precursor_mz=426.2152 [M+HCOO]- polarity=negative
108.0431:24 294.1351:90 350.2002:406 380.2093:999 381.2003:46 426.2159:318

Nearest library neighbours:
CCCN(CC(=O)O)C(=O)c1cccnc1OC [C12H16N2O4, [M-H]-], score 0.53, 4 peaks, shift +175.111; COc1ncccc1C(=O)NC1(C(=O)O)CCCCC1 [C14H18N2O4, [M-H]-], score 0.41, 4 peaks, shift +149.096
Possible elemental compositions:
C12H29FN9O2P (+1.1 ppm), C21H27N5O2 (+1.4 ppm), C18H31ClF3N3 (+3.0 ppm), C13H31N7O4S (+3.1 ppm), C19H26F3N5 (+7.8 ppm); 35 CHNOPSFCl formulas within 10 ppm
State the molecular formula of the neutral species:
C21H27N5O2
Peak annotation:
380.2093 C21H26N5O2-, 350.2002 C20H24N5O-, 294.1351 C16H16N5O-
Neutral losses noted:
CH2O2 (formic acid from the adduct) to 380.2093
What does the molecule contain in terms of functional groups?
lactam; alcohol; benzene ring; piperidine; pyrimidine
What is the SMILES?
O=C1CCCN1c1cccc(CNc2cc(N3CCCC(CO)C3)ncn2)c1
What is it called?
1-{3-[({6-[3-(hydroxymethyl)piperidin-1-yl]pyrimidin-4-yl}amino)methyl]phenyl}pyrrolidin-2-one
Instrument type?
Bruker timsTOF Pro 2
CE:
stepped 20/40/60 eV
CCS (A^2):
211.2
